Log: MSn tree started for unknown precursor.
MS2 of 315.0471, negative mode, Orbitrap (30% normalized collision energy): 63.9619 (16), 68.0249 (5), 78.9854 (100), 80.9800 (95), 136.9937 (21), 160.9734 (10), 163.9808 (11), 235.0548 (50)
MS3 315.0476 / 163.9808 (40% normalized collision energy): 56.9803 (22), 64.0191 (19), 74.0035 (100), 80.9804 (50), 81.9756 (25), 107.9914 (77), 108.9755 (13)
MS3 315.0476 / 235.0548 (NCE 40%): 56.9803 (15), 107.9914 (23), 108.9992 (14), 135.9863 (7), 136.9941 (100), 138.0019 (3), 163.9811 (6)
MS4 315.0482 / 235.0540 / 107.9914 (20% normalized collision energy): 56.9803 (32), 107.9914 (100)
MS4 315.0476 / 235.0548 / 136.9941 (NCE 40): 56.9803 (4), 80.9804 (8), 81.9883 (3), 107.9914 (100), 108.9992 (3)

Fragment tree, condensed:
C12H15N2O4S2-, minus C5H13NO2S gives C7H2NO2S-
C12H15N2O4S2-, minus CH4O2S gives C11H11N2O2S-, minus C6H9NO2 gives C5H2NS-
C12H15N2O4S2-, minus CH4O2S gives C11H11N2O2S-, minus C5H8NO gives C6H3NOS-
- Ionization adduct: [M-H]-
- MolecularFormula: C12H16N2O4S2
- Identify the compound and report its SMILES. CS(=O)(=O)c1cc(C(=O)NCC(=O)N2CCCC2)cs1
